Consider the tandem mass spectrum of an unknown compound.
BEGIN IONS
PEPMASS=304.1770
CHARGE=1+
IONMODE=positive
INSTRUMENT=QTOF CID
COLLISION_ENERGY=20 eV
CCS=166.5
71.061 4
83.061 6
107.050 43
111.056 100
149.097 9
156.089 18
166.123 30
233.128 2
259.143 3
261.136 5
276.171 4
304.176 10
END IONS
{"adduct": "[M+H]+", "neutral_mass": "303.1695", "fragments": "166.123 C10H16NO+; 156.089 C5H10N5O+; 107.050 C7H7O+", "formula": "C15H21N5O2", "rdbe": "8", "groups": "amide, phenol, primary amine, benzene ring", "smiles": "CC(CCc1ccc(O)cc1)NC(=O)c1cn(CCN)nn1"}
